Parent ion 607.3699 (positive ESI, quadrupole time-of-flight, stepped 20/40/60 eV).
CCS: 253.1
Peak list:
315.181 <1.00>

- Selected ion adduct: [2M+Na]+
- Determine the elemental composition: C15H24N4O2
